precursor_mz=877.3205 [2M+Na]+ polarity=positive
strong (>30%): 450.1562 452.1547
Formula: C23H26ClN3O3
Instrument: Bruker timsTOF Pro 2
Collision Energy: 60 eV
Ccs: 278.8
